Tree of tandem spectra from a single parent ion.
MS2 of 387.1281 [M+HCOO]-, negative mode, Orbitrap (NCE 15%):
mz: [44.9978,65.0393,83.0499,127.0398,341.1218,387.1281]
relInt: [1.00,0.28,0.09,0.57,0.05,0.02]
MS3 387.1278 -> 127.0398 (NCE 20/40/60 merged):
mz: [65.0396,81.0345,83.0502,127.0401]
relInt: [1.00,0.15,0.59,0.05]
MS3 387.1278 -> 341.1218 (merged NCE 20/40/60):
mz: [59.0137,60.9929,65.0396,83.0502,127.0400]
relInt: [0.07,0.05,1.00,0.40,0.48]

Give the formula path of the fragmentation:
C17H23O10- -(C11H16O7)-> C6H7O3-
C17H23O10- -(CH2O2)-> C16H21O8-
formula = C16H22O8
class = Tricarboxylic acids and derivatives
name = 6-(1,2-Dihydroxy-5,6-diacetoxy-3-heptenyl)-5,6-dihydro-2H-pyran-2-one
smiles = CC(=O)OC(C)C(C=CC(O)C(O)C1CC=CC(=O)O1)OC(C)=O
